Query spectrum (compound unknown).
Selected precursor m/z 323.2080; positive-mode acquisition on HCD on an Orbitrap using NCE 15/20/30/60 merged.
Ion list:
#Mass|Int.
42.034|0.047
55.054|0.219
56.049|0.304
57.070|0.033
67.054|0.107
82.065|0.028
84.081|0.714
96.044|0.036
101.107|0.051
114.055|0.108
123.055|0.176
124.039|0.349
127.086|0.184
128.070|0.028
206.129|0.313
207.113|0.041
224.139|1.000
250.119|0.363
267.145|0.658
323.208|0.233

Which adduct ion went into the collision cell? [M+H]+. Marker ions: 84.081 = tetrahydropyridinium (piperidine type). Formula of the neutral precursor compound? C16H26N4O3. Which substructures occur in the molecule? amide, urea, piperidine. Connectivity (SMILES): c1(CC(=O)NC2CCN(C(=O)NC(C)(C)C)CC2)cc(C)on1.
